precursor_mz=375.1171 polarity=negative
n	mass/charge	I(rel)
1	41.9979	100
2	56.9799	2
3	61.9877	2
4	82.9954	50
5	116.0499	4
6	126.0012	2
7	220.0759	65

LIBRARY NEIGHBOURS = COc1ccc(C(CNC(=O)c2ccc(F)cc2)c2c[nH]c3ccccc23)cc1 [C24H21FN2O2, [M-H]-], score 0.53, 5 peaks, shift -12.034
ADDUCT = [M-H]-
FORMULA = C22H20N2O2S
SMILES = COc1ccc(C(CNC(=O)c2cccs2)c2c[nH]c3ccccc23)cc1
NAME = N-[2-(1H-indol-3-yl)-2-(4-methoxyphenyl)ethyl]thiophene-2-carboxamide
INSTRUMENT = Orbitrap ID-X
COLLISION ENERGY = 60% (normalized)
